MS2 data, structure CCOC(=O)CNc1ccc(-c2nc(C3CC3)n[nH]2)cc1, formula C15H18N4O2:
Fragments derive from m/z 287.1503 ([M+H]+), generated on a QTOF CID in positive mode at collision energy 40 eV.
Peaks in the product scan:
- +++, > 30 %: 213.114 [C12H13N4+] 259.120 [C13H15N4O2+] 200.106
- ++, 5–30 %: 185.097 177.067 173.093 199.100 [C11H11N4+] 131.061 186.101 133.064 146.072 [C8H8N3+]
- +, ≤ 5 %: 174.092 192.077 119.061 118.054 287.151 [C15H19N4O2+] 184.089 [C11H10N3+] 83.061 185.083 [C10H9N4+] 143.074
CCS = 177.3
